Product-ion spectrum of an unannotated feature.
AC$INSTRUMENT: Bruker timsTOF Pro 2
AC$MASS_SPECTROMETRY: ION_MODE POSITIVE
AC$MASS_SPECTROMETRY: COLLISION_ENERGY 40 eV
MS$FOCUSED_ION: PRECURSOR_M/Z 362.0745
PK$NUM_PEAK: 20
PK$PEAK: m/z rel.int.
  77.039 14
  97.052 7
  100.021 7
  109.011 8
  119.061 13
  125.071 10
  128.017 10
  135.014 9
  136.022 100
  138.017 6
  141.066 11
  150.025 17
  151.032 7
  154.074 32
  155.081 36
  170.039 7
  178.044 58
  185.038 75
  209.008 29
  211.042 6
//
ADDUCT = [M+H]+
FORMULA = C15H15N5O2S2
SMILES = Cn1c(CSc2nnc(Nc3ccccc3)s2)cc(=O)n(C)c1=O
